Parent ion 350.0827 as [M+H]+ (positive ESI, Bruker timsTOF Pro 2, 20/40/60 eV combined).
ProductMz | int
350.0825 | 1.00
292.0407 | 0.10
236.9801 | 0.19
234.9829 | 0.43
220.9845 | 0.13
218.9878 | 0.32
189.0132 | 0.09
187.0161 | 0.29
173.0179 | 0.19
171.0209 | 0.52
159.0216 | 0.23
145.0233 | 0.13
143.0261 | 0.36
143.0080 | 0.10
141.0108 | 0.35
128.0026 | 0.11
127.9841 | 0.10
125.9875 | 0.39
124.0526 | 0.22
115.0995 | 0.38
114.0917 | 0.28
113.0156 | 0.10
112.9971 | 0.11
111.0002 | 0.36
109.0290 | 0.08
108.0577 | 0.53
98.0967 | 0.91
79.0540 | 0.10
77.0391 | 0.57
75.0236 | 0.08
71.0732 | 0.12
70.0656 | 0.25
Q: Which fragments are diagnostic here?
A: 77.0391 = phenyl
Q: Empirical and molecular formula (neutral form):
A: C14H20ClNO5S
Q: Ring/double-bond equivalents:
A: 5
Q: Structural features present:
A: methoxy, sulfonamide, benzene ring, morpholine, aryl chloride
Q: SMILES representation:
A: COc1cc(S(=O)(=O)N2CC(C)OC(C)C2)c(OC)cc1Cl
Q: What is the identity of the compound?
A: 4-(4-chloro-2,5-dimethoxybenzenesulfonyl)-2,6-dimethylmorpholine
